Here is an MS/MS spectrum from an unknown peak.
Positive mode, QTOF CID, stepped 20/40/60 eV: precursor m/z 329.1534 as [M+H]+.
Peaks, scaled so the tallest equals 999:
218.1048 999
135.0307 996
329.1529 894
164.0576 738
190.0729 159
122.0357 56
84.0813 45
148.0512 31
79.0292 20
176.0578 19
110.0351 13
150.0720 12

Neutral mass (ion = [M+H]+): 329.1534 - 1.0073 = 328.1461 Da.
Only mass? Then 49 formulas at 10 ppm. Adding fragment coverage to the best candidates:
C13H18F2N6O2 +0.6 ppm, 100%
C16H17FN6O +4.1 ppm, 100%
C13H21FN6OS -6.2 ppm, 100%
Fragment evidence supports C16H17FN6O and C13H18F2N6O2 equally; accepted formula C16H17FN6O at +4.1 ppm with RDBE 11.
Peak-by-peak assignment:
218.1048 C10H12N5O+, loss of C6H6FN
190.0729 C8H8N5O+, loss of C8H10FN
164.0576 C6H6N5O+, loss of C10H12FN
135.0307 C5H3N4O+, loss of C11H15FN2
84.0813 C5H10N+, loss of C11H8FN5O; tetrahydropyridinium (piperidine type)
Assign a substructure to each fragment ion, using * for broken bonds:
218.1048 *C1CCN(c2nc(=O)c3cn[nH]c3[nH]2)CC1
135.0307 *c1nc(=O)c2cn[nH]c2[nH]1
84.0813 *C1CCN(*)CC1
Hit: 6-{4-[(4-fluorophenyl)amino]piperidin-1-yl}-1H,4H,7H-pyrazolo[3,4-d]pyrimidin-4-one, C16H17FN6O, O=c1nc(N2CCC(Nc3ccc(F)cc3)CC2)[nH]c2[nH]ncc12
